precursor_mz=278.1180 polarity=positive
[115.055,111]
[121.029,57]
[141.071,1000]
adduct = [M+H]+
candidate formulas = C10H17ClFN5O (+0.6 ppm), C18H15NO2 (+1.6 ppm), C10H16F5NO2 (+2.2 ppm), C8H16FN7OS (-5.0 ppm); 22 CHNOPSFCl formulas within 10 ppm
formula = C18H15NO2
smiles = O=C(NCc1ccc2ccccc2c1)c1cccc(O)c1
name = 3-hydroxy-N-[(naphthalen-2-yl)methyl]benzamide
instrument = Bruker timsTOF Pro 2
collision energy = 40 eV
ccs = 170.1
